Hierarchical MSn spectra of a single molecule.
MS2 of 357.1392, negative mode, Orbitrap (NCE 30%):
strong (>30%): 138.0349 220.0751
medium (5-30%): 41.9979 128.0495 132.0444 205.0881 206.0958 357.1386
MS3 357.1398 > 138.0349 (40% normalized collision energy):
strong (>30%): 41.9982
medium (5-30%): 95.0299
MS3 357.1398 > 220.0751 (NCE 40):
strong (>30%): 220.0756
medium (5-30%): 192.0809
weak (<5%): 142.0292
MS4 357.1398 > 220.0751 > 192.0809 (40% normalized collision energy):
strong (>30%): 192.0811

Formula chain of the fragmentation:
C23H18FN2O- -(C13H14FNO)-> C10H4N-
C23H18FN2O- -(C8H8FN)-> C15H10NO- -(CO)-> C14H10N-
Selected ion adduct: [M-H]-
Which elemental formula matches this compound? C23H19FN2O
In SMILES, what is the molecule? O=C(NCC(c1ccccc1)c1c[nH]c2ccccc12)c1ccc(F)cc1
